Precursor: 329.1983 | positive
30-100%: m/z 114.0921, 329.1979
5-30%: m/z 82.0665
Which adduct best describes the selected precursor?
[M+H]+
Which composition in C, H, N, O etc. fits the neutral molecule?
C18H24N4O2
Formula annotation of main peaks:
114.0921 C6H12NO+, 82.0665 C5H8N+
Note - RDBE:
9
Putative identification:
(2S,4S)-N-[1-(2,4-dimethylphenyl)-1H-pyrazol-4-yl]-4-methoxy-1-methylpyrrolidine-2-carboxamide
Output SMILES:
COC1CC(C(=O)Nc2cnn(-c3ccc(C)cc3C)c2)N(C)C1
MS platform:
Bruker timsTOF Pro 2
Collision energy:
20 eV
CCS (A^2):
186.0
